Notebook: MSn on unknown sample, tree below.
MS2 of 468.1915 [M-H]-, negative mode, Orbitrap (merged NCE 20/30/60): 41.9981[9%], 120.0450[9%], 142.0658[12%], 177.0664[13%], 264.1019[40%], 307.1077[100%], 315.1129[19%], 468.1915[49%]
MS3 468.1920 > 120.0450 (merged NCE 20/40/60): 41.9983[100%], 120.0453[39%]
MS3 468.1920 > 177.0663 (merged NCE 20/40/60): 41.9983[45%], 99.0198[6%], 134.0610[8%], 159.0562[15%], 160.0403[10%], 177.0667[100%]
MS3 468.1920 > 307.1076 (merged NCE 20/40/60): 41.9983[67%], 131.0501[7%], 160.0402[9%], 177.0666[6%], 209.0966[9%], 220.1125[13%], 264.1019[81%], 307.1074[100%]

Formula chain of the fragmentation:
C28H26N3O4- -(C21H20N2O3)-> C7H6NO-
C28H26N3O4- -(C19H17NO2)-> C9H9N2O2-
C28H26N3O4- -(C10H11NO)-> C18H15N2O3-
- What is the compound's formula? C28H27N3O4
- SMILES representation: COC(=O)C(Cc1ccccc1)NC(=O)C(Cc1c[nH]c2ccccc12)NC(=O)c1ccccc1
